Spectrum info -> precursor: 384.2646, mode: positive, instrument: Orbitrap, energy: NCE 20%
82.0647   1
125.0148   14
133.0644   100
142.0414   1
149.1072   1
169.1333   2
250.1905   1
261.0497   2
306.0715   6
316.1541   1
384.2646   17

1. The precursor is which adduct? [M+H]+
2. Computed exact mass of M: 383.2573
3. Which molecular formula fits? C23H33N3O2
4. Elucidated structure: CN1CCN(CC#CCOC2CCN(Cc3ccc4c(c3)CCO4)CC2)CC1
